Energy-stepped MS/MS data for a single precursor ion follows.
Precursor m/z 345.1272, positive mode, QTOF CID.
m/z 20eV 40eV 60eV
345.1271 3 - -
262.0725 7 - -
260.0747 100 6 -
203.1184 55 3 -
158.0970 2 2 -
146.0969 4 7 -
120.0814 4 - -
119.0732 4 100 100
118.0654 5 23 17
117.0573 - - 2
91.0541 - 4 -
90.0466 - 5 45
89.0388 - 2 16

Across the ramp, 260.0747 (C14H14NO2S+) is the base peak at the low end and 119.0732 (C8H9N+) at the high end.
{"adduct": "[M+H]+", "fragments": "260.0747 C14H14NO2S+, 203.1184 C12H15N2O+, 119.0732 C8H9N+, 118.0654 C8H8N+, 90.0466 C7H6+, 89.0388 C7H5+", "formula": "C18H20N2O3S", "smiles": "O=C(CNc1cccc(CS(=O)(=O)c2ccccc2)c1)NC1CC1"}
